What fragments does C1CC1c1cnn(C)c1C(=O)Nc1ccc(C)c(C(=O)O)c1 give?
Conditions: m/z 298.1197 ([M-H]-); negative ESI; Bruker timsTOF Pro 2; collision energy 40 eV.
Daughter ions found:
94.066 999 C6H8N-
164.083 979 C8H10N3O-
106.066 376 C7H8N-
121.076 95 C7H9N2-
254.128 61 C15H16N3O-
226.133 21 C14H16N3-
CCS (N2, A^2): 179.5
